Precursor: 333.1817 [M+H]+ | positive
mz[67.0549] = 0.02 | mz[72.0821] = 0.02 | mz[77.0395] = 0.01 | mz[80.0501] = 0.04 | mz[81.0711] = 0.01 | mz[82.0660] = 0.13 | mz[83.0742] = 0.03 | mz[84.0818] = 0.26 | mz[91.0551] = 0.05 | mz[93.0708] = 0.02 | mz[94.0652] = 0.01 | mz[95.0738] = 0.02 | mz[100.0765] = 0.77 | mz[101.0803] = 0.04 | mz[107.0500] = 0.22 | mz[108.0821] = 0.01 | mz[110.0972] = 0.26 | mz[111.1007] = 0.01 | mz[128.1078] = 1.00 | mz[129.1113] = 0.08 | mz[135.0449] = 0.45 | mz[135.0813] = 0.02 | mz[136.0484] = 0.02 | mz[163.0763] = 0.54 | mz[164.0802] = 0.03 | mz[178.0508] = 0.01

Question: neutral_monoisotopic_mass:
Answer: 332.1736
Question: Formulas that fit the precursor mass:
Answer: C18H24N2O4 (+2.5 ppm), C15H28ClF3O2 (+4.3 ppm), C17H27F2O2P (+8.3 ppm); 36 CHNOPSFCl formulas within 10 ppm
Question: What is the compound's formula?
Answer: C18H24N2O4
Question: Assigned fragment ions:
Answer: 163.0763 C10H11O2+; 135.0449 C8H7O2+; 128.1078 C7H14NO+; 110.0972 C7H12N+; 100.0765 C5H10NO+
Question: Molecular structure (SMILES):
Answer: CCOC(=O)c1ccc(CNC(=O)N2CCOC3(CCC3)C2)cc1
Question: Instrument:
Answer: Bruker timsTOF Pro 2
Question: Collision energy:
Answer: 40 eV
Question: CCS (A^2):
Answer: 187.1
